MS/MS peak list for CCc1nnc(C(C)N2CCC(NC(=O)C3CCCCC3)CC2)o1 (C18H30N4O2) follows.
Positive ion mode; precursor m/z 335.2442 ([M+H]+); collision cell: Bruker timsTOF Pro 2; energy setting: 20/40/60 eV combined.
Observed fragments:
237.1976:999 127.1239:69 83.0867:55 194.1546:51 180.1392:50 335.2452:20
